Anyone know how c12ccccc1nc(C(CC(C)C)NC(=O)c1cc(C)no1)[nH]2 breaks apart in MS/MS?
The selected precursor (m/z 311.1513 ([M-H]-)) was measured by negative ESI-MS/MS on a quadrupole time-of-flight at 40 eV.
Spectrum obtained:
```text
{117.0460, 7}
{125.0354, 3}
{130.0537, 3}
{170.0844, 5}
{185.1089, 100}
```
Ion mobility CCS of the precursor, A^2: 181.5
